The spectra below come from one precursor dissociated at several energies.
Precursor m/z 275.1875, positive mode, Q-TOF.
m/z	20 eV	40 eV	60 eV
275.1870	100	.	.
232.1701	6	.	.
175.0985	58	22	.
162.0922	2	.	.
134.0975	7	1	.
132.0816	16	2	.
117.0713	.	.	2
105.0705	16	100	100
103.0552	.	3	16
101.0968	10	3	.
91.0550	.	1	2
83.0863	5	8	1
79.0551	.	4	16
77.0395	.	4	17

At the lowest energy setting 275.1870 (C15H23N4O+) is the base peak; at the highest, 105.0705 (C8H9+) is.
- Adduct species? [M+H]+
- Assigned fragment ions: 175.0985 C9H11N4+; 105.0705 C8H9+; 103.0552 C8H7+; 79.0551 C6H7+; 77.0395 C6H5+
- What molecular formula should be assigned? C15H22N4O
- Propose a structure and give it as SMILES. Cc1ccc(Cc2nnn(CC(O)C(C)(C)C)n2)cc1
